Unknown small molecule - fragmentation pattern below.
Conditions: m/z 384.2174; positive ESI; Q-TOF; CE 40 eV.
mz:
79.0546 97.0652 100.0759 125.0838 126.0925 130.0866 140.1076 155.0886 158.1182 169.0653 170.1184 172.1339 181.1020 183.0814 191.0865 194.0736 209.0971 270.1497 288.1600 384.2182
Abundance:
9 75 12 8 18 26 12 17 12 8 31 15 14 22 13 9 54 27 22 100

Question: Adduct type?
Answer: [M+H]+
Question: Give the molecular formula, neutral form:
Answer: C23H29NO4
Question: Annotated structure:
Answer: OC(COc1ccc(-c2ccccc2)cc1)CN1CCOC2(CCOCC2)C1
